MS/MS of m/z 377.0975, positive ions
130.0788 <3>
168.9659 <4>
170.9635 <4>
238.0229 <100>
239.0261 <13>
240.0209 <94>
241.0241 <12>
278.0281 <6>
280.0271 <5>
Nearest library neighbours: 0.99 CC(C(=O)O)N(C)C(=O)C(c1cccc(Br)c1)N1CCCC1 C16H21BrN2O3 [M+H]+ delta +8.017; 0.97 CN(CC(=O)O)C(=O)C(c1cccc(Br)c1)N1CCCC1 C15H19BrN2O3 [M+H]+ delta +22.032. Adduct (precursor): [M+H]+. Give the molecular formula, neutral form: C17H21BrN4O. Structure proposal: Cc1cc(NC(=O)C(c2cccc(Br)c2)N2CCCC2)n(C)n1. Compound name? 2-(3-bromophenyl)-N-(1,3-dimethyl-1H-pyrazol-5-yl)-2-(pyrrolidin-1-yl)acetamide. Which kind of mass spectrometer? Bruker timsTOF Pro 2. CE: 40 eV. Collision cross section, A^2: 179.1.
